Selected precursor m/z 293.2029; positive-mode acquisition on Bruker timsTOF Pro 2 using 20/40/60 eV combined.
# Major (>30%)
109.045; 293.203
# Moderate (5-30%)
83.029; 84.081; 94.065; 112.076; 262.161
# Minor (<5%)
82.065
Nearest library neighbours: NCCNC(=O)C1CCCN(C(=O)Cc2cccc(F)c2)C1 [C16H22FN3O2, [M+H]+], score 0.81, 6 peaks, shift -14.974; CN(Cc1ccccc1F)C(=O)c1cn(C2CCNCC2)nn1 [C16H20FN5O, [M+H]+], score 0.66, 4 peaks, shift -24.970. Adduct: [M+H]+. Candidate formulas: C17H25FN2O (+1.8 ppm), C12H28N4O2S (+8.0 ppm), C14H29FN2OS (-9.7 ppm); 11 CHNOPSFCl formulas within 10 ppm. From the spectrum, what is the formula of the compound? C17H25FN2O. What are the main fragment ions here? 262.161 C16H21FNO+, 112.076 C6H10NO+, 109.045 C7H6F+. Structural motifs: amide; tertiary amine; benzene ring; piperidine; aryl fluoride. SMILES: CNC(=O)C1CCN(C(C)CCc2cccc(F)c2)CC1. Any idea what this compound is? 1-[4-(3-fluorophenyl)butan-2-yl]-N-methylpiperidine-4-carboxamide.
